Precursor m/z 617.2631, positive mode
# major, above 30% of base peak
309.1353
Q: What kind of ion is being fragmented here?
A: [2M+H]+
Q: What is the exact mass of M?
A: 308.1273
Q: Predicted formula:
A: C17H16N4O2
Q: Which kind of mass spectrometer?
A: Bruker timsTOF Pro 2
Q: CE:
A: 40 eV
Q: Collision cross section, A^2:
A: 238.9
